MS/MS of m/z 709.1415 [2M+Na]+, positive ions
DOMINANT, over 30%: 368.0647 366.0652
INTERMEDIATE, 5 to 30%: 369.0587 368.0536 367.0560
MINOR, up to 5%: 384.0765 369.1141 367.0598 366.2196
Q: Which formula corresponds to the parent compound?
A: C14H18ClN3O3S
Q: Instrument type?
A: Bruker timsTOF Pro 2
Q: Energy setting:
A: 40 eV
Q: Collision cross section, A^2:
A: 267.6
